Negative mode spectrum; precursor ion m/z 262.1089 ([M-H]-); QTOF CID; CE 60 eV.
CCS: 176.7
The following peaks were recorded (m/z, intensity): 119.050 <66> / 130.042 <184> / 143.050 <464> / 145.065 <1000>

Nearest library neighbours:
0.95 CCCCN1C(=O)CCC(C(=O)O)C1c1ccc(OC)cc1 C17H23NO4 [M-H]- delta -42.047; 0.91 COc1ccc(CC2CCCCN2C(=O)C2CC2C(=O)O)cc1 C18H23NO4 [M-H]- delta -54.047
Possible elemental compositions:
C14H17NO4 (+1.6 ppm), C11H18FNO5 (-2.8 ppm), C7H14FN7O3 (+7.5 ppm), C12H14FN5O (-7.8 ppm), C5H16F3N7S (+8.3 ppm); 14 CHNOPSFCl formulas within 10 ppm
State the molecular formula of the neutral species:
C14H17NO4
Give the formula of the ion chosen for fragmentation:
C14H16NO4-
Please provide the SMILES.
COc1ccc(C2C(C(=O)O)CCC(=O)N2C)cc1
